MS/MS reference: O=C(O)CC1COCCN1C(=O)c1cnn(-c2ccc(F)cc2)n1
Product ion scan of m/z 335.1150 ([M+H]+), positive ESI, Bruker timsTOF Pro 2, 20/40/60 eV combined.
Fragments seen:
  83.0298 / 36
  107.0296 / 79
  134.0405 / 110
  135.0360 / 139
  189.0574 / 23 (C9H6FN4+)
  190.0425 / 999 (C9H5FN3O+)
  233.0845 / 63 (C11H10FN4O+)
  275.0955 / 721 (C13H12FN4O2+)
  317.1051 / 113 (C15H14FN4O3+)
  335.1167 / 50 (C15H16FN4O4+)
CCS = 174.7
